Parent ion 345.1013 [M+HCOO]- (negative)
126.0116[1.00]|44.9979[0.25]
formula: C17H17ClN2O
fragments: 126.0116 C6H5ClN-
smiles: O=C(Nc1ccc(Cl)cc1)NC1CCCc2ccccc21
instrument: Orbitrap ID-X
collision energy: NCE 60%
